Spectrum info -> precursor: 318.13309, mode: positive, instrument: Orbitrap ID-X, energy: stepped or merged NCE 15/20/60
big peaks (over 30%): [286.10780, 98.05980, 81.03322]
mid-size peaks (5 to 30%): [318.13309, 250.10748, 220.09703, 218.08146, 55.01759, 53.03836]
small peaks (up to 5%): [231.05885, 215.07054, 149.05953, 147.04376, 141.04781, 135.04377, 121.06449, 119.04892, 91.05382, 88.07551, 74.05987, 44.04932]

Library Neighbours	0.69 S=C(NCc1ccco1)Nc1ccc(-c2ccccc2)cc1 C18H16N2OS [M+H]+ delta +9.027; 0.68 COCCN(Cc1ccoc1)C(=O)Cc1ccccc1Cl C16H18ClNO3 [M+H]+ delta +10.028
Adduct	[M+H]+
Candidate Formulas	C15H21F2NO2S (-0.9 ppm), C17H19NO5 (-1.6 ppm), C12H19F4NO4 (+2.5 ppm); 21 CHNOPSFCl formulas within 5 ppm
Formula	C17H19NO5
Fragments	286.10780 C16H16NO4+, 220.09703 C12H14NO3+, 98.05980 C5H8NO+, 81.03322 C5H5O+, 53.03836 C4H5+
Smiles	COCCN(Cc1ccoc1)C(=O)C1COc2ccccc2O1
